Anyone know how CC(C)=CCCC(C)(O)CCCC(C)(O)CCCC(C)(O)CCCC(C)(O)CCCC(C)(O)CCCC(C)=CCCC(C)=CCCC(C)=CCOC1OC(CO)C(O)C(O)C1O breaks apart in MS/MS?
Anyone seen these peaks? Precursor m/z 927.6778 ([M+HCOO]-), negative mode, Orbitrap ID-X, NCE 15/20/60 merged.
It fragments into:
strong (>30%): 59.014 [C2H3O2-] 71.014 [C3H3O2-] 89.024 [C3H5O3-] 119.034 [C4H7O4-] 179.056 [C6H11O6-]
